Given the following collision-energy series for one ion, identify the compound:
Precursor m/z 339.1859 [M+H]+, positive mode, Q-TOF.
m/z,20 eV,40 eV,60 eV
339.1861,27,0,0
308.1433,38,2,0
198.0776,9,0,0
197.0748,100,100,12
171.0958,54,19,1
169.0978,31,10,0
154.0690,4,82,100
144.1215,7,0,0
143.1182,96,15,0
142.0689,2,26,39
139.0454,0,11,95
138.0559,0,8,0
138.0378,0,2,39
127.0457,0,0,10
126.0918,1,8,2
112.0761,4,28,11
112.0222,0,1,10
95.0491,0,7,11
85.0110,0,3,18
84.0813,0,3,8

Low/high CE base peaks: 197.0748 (C9H13N2OS+) / 154.0690 (C8H12NS+).
What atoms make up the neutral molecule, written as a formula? C16H26N4O2S
Elucidated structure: CNC(=O)C1CCCC1NC(=O)NCCc1csc(C(C)C)n1
